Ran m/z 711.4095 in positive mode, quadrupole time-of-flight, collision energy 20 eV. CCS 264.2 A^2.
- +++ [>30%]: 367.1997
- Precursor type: [2M+Na]+
- Molecular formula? C20H28N2O3
- Unsaturation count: 8
